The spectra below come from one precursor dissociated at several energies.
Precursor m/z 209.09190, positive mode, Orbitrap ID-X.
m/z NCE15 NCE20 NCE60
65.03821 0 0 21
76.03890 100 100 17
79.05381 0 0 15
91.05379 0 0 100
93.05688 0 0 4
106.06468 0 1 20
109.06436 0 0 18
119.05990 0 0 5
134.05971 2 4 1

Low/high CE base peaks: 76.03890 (C2H6NO2+) / 91.05379 (C7H7+).
{"adduct": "[M+H]+", "formula": "C10H12N2O3", "smiles": "Cc1cccc(NC(=O)NCC(=O)O)c1"}
